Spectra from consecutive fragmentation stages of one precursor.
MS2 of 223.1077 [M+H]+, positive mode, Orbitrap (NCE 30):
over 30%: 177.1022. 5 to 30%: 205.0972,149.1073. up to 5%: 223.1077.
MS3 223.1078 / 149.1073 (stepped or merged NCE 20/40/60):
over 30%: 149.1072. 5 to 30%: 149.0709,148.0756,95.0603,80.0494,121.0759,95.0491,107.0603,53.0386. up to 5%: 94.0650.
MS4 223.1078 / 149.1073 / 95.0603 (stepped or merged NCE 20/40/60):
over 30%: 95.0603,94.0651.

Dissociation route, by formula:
C11H15N2O3+, minus C2H2O3 gives C9H13N2+, minus C4H6 gives C5H7N2+
FORMULA: C11H14N2O3
SMILES: O=C(O)Cn1nc2c(cc1=O)CCCCC2
